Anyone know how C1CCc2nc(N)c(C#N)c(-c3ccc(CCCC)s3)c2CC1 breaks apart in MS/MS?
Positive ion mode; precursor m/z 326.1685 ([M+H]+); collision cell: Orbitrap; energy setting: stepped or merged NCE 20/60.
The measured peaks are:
strong (>30%): 326.168 [C19H24N3S+]
medium (5-30%): 210.103 224.118 250.134 270.106 [C15H16N3S+] 283.114 [C16H17N3S+]
weak (<5%): 183.079 196.087 212.118 228.059 [C12H10N3S+] 268.090 [C15H14N3S+] 282.106 [C16H16N3S+]
